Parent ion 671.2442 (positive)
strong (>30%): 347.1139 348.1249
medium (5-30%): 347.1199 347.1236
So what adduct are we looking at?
[2M+Na]+
From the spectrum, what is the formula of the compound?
C16H18F2N2O3
Instrument:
Bruker timsTOF Pro 2
Which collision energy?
20 eV
Collision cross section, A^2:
243.7
